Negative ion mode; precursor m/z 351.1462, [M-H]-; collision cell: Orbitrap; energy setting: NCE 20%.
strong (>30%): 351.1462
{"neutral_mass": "352.1535", "formula": "C19H20N4O3"}
